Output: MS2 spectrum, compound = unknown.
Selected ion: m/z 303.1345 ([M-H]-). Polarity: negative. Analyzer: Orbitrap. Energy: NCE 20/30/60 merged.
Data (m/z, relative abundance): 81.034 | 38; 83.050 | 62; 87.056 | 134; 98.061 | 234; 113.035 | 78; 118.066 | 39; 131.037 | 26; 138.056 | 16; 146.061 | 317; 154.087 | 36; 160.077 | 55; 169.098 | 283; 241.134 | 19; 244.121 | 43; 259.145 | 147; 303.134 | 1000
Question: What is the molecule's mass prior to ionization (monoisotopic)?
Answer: 304.1423
Question: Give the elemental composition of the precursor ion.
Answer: C16H19N2O4-
Question: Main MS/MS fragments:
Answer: 259.145 C15H19N2O2-; 169.098 C8H13N2O2-; 160.077 C10H10NO-; 146.061 C9H8NO-; 113.035 C4H5N2O2-; 98.061 C5H8NO-; 87.056 C3H7N2O-; 83.050 C5H7O-
Question: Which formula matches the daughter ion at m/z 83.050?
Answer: C5H7O-
Question: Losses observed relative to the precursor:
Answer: CO2 (carbon dioxide) to 259.145
Question: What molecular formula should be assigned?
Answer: C16H20N2O4
Question: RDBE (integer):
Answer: 8
Question: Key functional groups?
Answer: carboxylic acid; amide; lactam; benzene ring
Question: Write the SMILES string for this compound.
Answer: CN(Cc1ccc(C(=O)O)cc1)C(=O)CN1CCCCC1=O
